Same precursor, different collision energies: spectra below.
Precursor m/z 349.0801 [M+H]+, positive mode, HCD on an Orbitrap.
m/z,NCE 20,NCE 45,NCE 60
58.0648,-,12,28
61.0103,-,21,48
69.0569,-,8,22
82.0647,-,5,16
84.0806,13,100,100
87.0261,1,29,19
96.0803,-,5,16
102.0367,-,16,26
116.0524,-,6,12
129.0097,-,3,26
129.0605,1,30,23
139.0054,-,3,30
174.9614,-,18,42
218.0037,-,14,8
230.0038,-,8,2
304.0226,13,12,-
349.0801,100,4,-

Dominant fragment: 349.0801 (C14H22ClN2O2S2+) at low energy, 84.0806 (C5H10N+) at high energy.
Which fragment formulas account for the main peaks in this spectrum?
304.0226 C12H15ClNO2S2+, 218.0037 C8H9ClNO2S+, 174.9614 C6H4ClO2S+, 129.0605 C6H11NS+, 116.0524 C5H10NS+, 102.0367 C4H8NS+, 96.0803 C6H10N+, 87.0261 C4H7S+
Candidate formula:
C14H21ClN2O2S2
SMILES:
CN(C)CC1CSCCCN1S(=O)(=O)c1cccc(Cl)c1
